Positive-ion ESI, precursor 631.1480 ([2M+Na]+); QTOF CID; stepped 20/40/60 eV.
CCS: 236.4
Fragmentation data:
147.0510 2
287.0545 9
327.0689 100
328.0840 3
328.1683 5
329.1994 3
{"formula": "C13H15ClF2N2O2"}
